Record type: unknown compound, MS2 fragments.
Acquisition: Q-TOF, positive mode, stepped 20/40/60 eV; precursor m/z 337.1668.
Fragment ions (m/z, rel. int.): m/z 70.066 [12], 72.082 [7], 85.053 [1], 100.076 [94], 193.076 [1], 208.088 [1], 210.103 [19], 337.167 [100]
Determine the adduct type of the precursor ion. [M+H]+
Mass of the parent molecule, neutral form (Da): 336.1586
Which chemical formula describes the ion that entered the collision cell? C19H21N4O2+
Fragment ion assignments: 210.103 C13H12N3+; 100.076 C5H10NO+; 72.082 C4H10N+; 70.066 C4H8N+
What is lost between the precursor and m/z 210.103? C6H9NO2
Identify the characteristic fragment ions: 100.076 = methylene-morpholinium
Deduce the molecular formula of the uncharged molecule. C19H20N4O2
Functional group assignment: amide; tertiary amine; benzene ring; morpholine; pyrazole
What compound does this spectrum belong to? N-[4-(1H-indazol-1-yl)phenyl]-4-methylmorpholine-2-carboxamide
Structure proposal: CN1CCOC(C(=O)Nc2ccc(-n3ncc4ccccc43)cc2)C1
